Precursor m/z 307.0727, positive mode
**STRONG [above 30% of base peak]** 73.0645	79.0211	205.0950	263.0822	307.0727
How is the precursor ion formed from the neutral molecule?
[M+Na]+
Formulas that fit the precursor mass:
C20H12O2 (-0.9 ppm), C12H16N2O4S (+1.4 ppm), C15H13ClN4 (+2.1 ppm), C13H12N6S (-3.3 ppm), C17H13FO3 (-4.9 ppm); 22 CHNOPSFCl formulas within 5 ppm
Provide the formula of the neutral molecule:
C12H16N2O4S
Formula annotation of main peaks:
263.0822 C11H16N2NaO2S+; 73.0645 C4H9O+
What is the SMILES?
O=C(O)c1csc(CCNC(=O)C2CCCCO2)n1
MS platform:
Orbitrap ID-X
Which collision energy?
NCE 30%
